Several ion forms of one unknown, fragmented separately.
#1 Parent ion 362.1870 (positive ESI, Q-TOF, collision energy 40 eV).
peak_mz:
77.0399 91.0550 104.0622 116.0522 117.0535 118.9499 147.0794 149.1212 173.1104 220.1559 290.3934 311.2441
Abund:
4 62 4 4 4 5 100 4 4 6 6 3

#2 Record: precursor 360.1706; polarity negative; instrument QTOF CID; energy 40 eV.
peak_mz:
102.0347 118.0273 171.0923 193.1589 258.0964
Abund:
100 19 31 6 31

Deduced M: 361.1797 from 362.1870 as [M+H]+, 361.1779 from 360.1706 as [M-H]-.
{"formula": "C22H23N3O2", "fragments": "from the [M+H]+ precursor, 173.1104 C11H13N2+; 149.1212 C10H15N+; 104.0622 C8H8+; 91.0550 C7H7+; 77.0399 C6H5+", "smiles": "N(C(=O)N(CC=C)Cc1cccc(C#N)c1)C1CC(C)Oc2ccccc21"}
